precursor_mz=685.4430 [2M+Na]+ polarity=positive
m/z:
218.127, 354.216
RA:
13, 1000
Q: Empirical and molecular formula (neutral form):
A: C19H29N3O2
Q: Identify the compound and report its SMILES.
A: CC1CCC(=CC(=O)NCC2CCCOC2c2nccn2C)CC1
Q: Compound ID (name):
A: N-{[(2R,3S)-2-(1-methyl-1H-imidazol-2-yl)oxan-3-yl]methyl}-2-(4-methylcyclohexylidene)acetamide
Q: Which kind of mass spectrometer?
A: Bruker timsTOF Pro 2
Q: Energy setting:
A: stepped 20/40/60 eV
Q: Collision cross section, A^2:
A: 262.7
